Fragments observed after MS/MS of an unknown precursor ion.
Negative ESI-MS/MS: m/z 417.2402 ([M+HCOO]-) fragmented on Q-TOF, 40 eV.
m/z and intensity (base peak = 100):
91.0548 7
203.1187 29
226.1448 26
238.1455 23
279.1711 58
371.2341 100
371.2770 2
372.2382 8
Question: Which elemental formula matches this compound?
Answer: C22H32N2O3
Question: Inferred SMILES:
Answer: O=C(NCC1CCC2(CCOCC2)C1O)C1CCCN1Cc1ccccc1
